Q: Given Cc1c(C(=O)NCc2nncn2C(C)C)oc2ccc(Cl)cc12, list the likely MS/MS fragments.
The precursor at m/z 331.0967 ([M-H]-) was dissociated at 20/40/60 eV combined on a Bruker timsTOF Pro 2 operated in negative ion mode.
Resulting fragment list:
strong (>30%): 165.0120 [C9H6ClO-] 331.0969 [C16H16ClN4O2-]
medium (5-30%): 137.0166 [C8H6Cl-] 289.0504 [C13H10ClN4O2-]
weak (<5%): 83.0616 101.0399 [C8H5-] 129.0351 [C9H5O-] 165.0793
